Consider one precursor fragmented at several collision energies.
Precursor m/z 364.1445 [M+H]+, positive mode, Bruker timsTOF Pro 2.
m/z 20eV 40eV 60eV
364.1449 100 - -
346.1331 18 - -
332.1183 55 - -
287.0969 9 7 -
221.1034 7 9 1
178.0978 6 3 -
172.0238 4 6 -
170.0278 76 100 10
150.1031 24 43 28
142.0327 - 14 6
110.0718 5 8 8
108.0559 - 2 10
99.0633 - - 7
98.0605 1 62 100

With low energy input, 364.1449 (C16H22N5O3S+) is the prominent product ion; with high energy input, 98.0605 (C5H8NO+) is.
1. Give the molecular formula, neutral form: C16H21N5O3S
2. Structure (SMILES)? COCc1nc(C)c(C(=O)NC2CCCN(c3ccn(C)n3)C2=O)s1
